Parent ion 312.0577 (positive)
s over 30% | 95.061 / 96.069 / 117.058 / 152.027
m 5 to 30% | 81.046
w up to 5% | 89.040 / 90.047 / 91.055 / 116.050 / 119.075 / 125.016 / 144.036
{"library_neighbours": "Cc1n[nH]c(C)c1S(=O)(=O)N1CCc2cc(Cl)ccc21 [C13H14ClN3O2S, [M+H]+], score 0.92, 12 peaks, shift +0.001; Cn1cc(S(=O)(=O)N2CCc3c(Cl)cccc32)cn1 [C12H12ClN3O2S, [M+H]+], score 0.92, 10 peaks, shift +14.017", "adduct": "[M+H]+", "neutral_mass": "311.0495", "formula": "C13H14ClN3O2S", "fragments": "152.027 C6H6N3S+; 117.058 C8H7N+; 96.069 C5H8N2+", "diagnostic_ions": "125.016 = chlorobenzyl; 91.055 = benzyl/tropylium", "groups": "aniline nitrogen; sulfonamide; benzene ring; pyrazole; aryl chloride", "name": "4-chloro-1-[(3,5-dimethyl-1H-pyrazol-4-yl)sulfonyl]-2,3-dihydro-1H-indole", "smiles": "Cc1n[nH]c(C)c1S(=O)(=O)N1CCc2c(Cl)cccc21", "instrument": "Bruker timsTOF Pro 2", "collision_energy": "60 eV", "ccs": "169.2"}
